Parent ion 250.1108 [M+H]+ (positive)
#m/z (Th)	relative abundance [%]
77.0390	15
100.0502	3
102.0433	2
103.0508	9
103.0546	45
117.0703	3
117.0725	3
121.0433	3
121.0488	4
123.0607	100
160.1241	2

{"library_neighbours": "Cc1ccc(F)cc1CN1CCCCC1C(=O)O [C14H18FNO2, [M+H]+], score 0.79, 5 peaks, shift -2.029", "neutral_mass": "249.1026", "formula": "C11H12FN5O", "precursor_ion": "C11H13FN5O+", "rdbe": "8", "smiles": "CC(NC(=O)Cn1cnnn1)c1ccc(F)cc1", "instrument": "Bruker timsTOF Pro 2", "collision_energy": "20/40/60 eV combined", "ccs": "163.4"}
